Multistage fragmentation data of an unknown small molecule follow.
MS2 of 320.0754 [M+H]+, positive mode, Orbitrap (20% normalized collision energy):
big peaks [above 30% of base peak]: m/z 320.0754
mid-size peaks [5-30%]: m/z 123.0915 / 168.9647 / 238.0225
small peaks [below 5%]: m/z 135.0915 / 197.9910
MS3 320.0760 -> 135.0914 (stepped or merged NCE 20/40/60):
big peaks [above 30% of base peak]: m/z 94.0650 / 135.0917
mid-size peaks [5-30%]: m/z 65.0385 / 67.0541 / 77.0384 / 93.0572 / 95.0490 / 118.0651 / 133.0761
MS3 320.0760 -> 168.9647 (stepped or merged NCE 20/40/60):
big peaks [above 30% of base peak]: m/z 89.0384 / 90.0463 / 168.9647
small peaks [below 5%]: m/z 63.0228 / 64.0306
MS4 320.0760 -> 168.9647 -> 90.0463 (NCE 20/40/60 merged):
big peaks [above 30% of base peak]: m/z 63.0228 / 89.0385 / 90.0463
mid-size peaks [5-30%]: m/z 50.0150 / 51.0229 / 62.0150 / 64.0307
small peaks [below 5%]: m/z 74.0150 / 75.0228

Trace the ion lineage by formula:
C15H19BrN3+ -(C7H8BrN)-> C8H11N2+
C15H19BrN3+ -(C8H13N3)-> C7H6Br+ -(Br)-> C7H6+
Formula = C15H18BrN3
Smiles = Cc1nccn1CC1CN(Cc2ccccc2Br)C1
